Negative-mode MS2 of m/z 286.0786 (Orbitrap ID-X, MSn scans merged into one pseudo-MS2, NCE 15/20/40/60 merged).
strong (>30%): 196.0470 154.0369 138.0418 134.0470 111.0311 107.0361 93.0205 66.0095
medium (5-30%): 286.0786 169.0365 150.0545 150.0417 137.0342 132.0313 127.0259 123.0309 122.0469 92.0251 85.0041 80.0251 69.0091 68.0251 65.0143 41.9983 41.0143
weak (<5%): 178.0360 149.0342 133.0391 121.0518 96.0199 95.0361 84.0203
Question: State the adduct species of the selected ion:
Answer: [M-H]-
Question: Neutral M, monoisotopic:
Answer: 287.0866
Question: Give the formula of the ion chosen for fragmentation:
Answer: C9H12N5O6-
Question: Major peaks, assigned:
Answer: 196.0470 C6H6N5O3-; 154.0369 C4H4N5O2-; 138.0418 C4H4N5O-; 134.0470 C5H4N5-; 107.0361 C4H3N4-
Question: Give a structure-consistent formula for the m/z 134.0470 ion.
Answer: C5H4N5-
Question: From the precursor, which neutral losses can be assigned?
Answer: C5H8O4 (an anhydropentose) to 154.0369
Question: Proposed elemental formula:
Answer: C9H13N5O6
Question: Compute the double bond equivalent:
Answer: 6
Question: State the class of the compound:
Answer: Organic oxygen compounds > Organooxygen compounds > Carbohydrates and carbohydrate conjugates
Question: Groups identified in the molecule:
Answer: alcohol; nitro; pyrimidine
Question: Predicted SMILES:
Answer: Nc1ncnc(NC2OC(CO)C(O)C2O)c1[N+](=O)[O-]
Question: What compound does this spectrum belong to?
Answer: Clitocine
